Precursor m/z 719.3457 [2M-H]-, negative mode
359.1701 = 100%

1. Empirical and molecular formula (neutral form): C19H22F2N4O
2. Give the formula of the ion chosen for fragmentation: C38H43F4N8O2-
3. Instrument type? Bruker timsTOF Pro 2
4. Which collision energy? 20 eV
5. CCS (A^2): 267.0
